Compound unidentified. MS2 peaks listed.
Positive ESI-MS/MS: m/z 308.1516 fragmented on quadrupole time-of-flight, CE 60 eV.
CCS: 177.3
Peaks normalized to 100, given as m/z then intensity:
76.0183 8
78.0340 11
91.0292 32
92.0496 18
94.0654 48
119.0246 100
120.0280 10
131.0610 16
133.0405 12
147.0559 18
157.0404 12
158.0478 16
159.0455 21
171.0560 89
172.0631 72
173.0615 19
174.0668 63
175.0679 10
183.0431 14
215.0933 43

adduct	[M+H]+
formula	C17H17N5O
smiles	c1cc(-n2nc(C)cc2C)ncc1NC(=O)c1cccc(C)n1
